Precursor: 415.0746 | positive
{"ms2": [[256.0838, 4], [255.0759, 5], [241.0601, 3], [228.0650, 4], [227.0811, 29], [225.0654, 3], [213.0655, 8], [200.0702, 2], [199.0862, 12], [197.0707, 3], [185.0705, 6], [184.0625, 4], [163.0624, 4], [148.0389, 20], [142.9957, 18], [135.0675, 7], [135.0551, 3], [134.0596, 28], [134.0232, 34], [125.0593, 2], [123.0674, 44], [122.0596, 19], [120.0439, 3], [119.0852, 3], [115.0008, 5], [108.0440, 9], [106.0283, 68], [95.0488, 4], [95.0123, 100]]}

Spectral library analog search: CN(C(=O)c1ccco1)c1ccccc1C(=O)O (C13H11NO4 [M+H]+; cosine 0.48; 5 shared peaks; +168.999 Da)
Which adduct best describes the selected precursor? [M+H]+
How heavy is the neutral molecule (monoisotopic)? 414.0686
Elemental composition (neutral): C20H15FN2O5S
Identify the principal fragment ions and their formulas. 227.0811 C13H11N2O2+; 199.0862 C12H11N2O+; 142.9957 C6H4FOS+; 134.0232 C7H4NO2+; 123.0674 C7H9NO+; 122.0596 C7H8NO+; 108.0440 C6H6NO+; 106.0283 C6H4NO+
What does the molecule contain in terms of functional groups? sulfone, methoxy, aniline nitrogen, benzene ring, furan, aryl fluoride
Canonical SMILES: COc1ccc(Nc2oc(-c3ccco3)nc2S(=O)(=O)c2ccc(F)cc2)cc1
Instrument: Orbitrap ID-X
Which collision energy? 60% (normalized)
